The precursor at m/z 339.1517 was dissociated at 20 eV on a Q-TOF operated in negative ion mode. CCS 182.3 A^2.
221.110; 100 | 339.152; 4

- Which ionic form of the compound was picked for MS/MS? [M-H]-
- Possible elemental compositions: C20H21FN2O2 (+0.8 ppm), C13H29N2O4PS (+1.2 ppm), C10H22F2N8OS (-4.6 ppm), C9H25N8O2PS (+9.1 ppm), C15H19F3N6 (-9.9 ppm); 43 CHNOPSFCl formulas within 10 ppm
- Identify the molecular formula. C20H21FN2O2
- Fragment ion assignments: 221.110 C12H14FN2O-
- What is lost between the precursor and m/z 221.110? C8H6O
- Molecular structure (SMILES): Cc1ccc(F)cc1NC(=O)C1CCCN1C(=O)Cc1ccccc1
